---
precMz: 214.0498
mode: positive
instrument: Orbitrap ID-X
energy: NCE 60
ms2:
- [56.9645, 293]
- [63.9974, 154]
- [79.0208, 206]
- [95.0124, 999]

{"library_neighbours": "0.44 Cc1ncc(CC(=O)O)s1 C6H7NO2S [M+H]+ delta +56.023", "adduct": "[M+H-H2O]+", "neutral_mass": "231.0532", "formula": "C12H9NO4", "rdbe": "9", "smiles": "O=C(O)c1cccc(NC(=O)c2ccco2)c1", "name": "3-(furan-2-amido)benzoic acid"}
